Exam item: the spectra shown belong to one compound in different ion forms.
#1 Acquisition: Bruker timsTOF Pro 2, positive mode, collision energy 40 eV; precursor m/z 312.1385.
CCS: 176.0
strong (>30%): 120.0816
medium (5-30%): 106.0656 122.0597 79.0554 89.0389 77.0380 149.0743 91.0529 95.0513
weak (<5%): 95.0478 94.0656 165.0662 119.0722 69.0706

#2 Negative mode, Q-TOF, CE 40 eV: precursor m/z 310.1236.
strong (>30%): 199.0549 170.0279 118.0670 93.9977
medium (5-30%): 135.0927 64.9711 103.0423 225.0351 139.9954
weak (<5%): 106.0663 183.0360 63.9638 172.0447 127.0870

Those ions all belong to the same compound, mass 311.1312 from 312.1385 as [M+H]+; 311.1309 from 310.1236 as [M-H]-.
Which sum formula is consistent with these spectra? C14H21N3O3S. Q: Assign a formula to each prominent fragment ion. from the [M-H]- precursor, 199.0549 C8H11N2O2S-; 170.0279 C7H8NO2S-; 135.0927 C8H11N2-; 118.0670 C8H8N-; 93.9977 CH4NO2S-. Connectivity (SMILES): CNS(=O)(=O)c1ccc(CNC(=O)NCC2CCC2)cc1.
